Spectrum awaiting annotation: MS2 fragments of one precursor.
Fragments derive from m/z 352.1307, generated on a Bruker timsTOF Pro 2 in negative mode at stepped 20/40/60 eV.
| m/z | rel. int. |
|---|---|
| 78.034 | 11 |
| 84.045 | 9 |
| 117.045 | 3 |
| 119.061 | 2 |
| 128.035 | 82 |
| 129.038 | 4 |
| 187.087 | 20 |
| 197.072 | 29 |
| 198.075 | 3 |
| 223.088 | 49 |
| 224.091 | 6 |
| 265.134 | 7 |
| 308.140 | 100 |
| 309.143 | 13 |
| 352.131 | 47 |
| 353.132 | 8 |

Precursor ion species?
[M-H]-
What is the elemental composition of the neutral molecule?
C19H19N3O4
Moieties:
carboxylic acid; amide; benzene ring; pyridine
2D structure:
CC(NC(=O)C1(C(=O)O)CC1)c1ccc(NC(=O)c2ccncc2)cc1
